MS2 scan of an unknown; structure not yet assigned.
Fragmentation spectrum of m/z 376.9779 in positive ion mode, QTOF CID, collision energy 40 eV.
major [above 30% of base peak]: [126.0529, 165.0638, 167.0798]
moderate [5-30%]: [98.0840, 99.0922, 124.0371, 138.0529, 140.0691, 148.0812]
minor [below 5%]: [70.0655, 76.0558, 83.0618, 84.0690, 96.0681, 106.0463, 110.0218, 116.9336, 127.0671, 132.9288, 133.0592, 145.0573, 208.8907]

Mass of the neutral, [M+H]+ basis: 376.9779 - 1.0073 = 375.9706 Da
Allowing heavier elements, C10H12BrF3N2O3S fits at +0.6 ppm (RDBE 4).
Fragment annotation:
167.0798 C6H10F3N2+, loss of C4H3BrO3S
165.0638 C6H8F3N2+, loss of C4H5BrO3S
148.0812 C6H10F2N2+, loss of C4H3BrFO3S
138.0529 C5H7F3N+, loss of C5H6BrNO3S
126.0529 C4H7F3N+, loss of C6H6BrNO3S
124.0371 C4H5F3N+, loss of C6H8BrNO3S
99.0922 C5H11N2+, loss of C5H2BrF3O3S
Which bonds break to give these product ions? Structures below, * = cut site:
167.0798 *N1CCN(CC(F)(F)F)CC1
165.0638 *N1CCN(CC(F)(F)F)CC1
99.0922 *CN1CCN(*)CC1
It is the C10H12BrF3N2O3S compound drawn as O=S(=O)(c1ccc(Br)o1)N1CCN(CC(F)(F)F)CC1.
Be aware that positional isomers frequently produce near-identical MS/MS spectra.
